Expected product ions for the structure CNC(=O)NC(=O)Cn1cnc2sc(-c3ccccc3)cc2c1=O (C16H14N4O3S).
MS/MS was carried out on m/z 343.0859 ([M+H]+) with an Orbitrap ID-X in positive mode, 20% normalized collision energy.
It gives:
[(115.0501,15%) [C4H7N2O2+] (229.0431,16%) [C12H9N2OS+] (241.0425,8%) [C13H9N2OS+] (259.0537,8%) (269.0381,100%) [C14H9N2O2S+] (286.0647,32%) [C14H12N3O2S+] (297.0427,21%) (312.0439,85%) [C15H10N3O3S+]]
